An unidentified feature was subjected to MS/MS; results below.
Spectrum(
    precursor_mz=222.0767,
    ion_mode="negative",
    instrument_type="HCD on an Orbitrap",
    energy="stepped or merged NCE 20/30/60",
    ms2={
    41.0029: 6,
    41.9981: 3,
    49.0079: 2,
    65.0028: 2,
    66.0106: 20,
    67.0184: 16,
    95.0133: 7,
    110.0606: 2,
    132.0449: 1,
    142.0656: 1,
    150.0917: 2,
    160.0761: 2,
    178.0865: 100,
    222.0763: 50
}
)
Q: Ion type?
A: [M-H]-
Q: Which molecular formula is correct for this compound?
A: C11H13NO4
Q: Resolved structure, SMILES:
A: O=C(O)C1CCCCN1C(=O)c1ccco1
